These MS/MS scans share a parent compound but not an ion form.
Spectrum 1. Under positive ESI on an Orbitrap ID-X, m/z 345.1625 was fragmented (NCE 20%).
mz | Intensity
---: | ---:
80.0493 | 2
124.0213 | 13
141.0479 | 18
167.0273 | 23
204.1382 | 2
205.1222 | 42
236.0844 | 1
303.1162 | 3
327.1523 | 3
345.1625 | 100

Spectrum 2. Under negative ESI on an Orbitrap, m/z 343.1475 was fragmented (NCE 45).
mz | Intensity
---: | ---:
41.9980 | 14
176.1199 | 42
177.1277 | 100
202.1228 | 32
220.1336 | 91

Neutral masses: 344.1552 from 345.1625 as [M+H]+; 344.1548 from 343.1475 as [M-H]-.
Neutral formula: C19H24N2O2S
Which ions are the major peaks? from the [M+H]+ precursor, 205.1222 C13H17O2+; 167.0273 C7H7N2OS+; 141.0479 C6H9N2S+; 124.0213 C6H6NS+
Tentative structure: Cc1ccsc1C=NNC(=O)c1cc(C(C)C)cc(C(C)C)c1O
